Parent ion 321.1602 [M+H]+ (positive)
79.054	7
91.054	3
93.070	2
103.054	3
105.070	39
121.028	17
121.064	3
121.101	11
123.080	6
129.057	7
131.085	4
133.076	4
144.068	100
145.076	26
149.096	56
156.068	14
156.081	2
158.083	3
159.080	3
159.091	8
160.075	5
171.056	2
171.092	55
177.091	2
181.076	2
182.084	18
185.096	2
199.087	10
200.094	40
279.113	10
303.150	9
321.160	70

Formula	C20H20N2O2
Precursor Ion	C20H21N2O2+
Fragments	200.094 C12H12N2O+; 182.084 C12H10N2+; 171.092 C11H11N2+; 156.068 C10H8N2+; 149.096 C10H13O+; 145.076 C9H9N2+; 144.068 C9H8N2+; 105.070 C8H9+
Smiles	Cc1ccc(OC(C)C(=O)Nc2cccc3cccnc23)c(C)c1
Name	2-(2,4-dimethylphenoxy)-N-(8-quinolinyl)propanamide
Instrument	Orbitrap ID-X
Collision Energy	NCE 20/30/45/60 merged
